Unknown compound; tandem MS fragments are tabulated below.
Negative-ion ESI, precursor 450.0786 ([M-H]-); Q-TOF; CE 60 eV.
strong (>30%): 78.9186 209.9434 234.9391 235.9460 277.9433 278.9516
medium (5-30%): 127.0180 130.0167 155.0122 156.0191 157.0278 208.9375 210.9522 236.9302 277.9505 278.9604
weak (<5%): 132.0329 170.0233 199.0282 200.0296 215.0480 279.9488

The [M-H]- assignment implies a neutral mass of 450.0786 + 1.0073 = 451.0859 Da.
Elemental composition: C18H22BrN5O4, +0.8 ppm, RDBE 10.
Explained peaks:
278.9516 C9H4BrN4O2-, loss of C9H17NO2
210.9522 C7H4BrN2O-, loss of C11H17N3O3
208.9375 C7H2BrN2O-, loss of C11H19N3O3
78.9186 Br-, loss of C18H21N5O4; bromide
Assign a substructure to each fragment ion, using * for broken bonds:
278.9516 *c1noc(-c2cc(Br)cc3[nH]c(=O)[nH]c23)n1
210.9522 *c1cc(Br)cc2[nH]c(=O)[nH]c12
208.9375 *c1cc(Br)cc2[nH]c(=O)[nH]c12
Candidate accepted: CC(C)C(NC(=O)OC(C)(C)C)c1noc(-c2cc(Br)cc3[nH]c(=O)[nH]c23)n1, C18H22BrN5O4.
